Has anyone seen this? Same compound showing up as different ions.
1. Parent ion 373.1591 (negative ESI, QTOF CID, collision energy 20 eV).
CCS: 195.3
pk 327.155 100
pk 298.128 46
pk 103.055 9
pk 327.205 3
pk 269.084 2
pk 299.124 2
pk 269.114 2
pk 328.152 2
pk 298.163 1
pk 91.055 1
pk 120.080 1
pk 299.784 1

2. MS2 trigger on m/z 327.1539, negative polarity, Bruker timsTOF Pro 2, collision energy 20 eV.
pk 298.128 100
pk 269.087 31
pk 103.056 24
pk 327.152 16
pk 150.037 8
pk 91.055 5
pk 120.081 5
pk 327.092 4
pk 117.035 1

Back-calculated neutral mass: 328.1609 from 373.1591 as [M+HCOO]-, 328.1612 from 327.1539 as [M-H]-.
1. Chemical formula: C19H24N2OS
2. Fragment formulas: from the [M-H]- precursor, 298.128 C18H20NOS-; 269.087 C16H15NOS-; 150.037 C8H8NS-; 103.056 C8H7-; 91.055 C7H7-
3. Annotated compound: 3-amino-N-{1-[4-(ethylsulfanyl)phenyl]ethyl}-2-phenylpropanamide
4. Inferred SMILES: CCSc1ccc(C(C)NC(=O)C(CN)c2ccccc2)cc1
